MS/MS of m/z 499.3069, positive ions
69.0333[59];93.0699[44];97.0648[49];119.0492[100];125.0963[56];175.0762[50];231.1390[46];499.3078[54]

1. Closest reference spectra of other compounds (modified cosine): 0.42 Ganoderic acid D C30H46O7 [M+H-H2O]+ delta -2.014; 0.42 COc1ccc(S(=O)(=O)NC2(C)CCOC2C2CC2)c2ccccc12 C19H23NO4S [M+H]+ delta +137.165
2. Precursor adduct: [M+H-H2O]+
3. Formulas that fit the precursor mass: C22H42FN8O3P (+0.1 ppm), C19H40F4N10S (+1.5 ppm), C30H44O7 (+2.9 ppm), C21H41FN10O2S (-3.3 ppm); 78 CHNOPSFCl formulas within 5 ppm
4. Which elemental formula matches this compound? C30H44O7
5. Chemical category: Lipids and lipid-like molecules > Prenol lipids > Triterpenoids
6. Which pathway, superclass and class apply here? Terpenoids / Triterpenoids / Lanostane, Tirucallane and Euphane triterpenoids
7. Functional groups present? carboxylic acid; ketone; alcohol; steroid-type tetracycle
8. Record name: Ganoderic acid A
9. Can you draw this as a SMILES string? CC(CC(=O)CC(C)C1CC(O)C2(C)C3=C(C(=O)CC12C)C1(C)CCC(=O)C(C)(C)C1CC3O)C(=O)O
10. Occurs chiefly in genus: Ganoderma
11. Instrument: Orbitrap ID-X
12. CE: stepped or merged NCE 20/30/60
